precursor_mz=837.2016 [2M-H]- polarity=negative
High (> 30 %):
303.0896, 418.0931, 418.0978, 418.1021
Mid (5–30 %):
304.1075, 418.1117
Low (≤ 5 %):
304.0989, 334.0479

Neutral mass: 419.1052
MolecularFormula: C21H17N5O3S
Identify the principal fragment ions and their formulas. 418.0978 C21H16N5O3S-
Anyone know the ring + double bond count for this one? 16
Which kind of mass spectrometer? Bruker timsTOF Pro 2
CE: 20/40 eV combined
CCS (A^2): 269.4
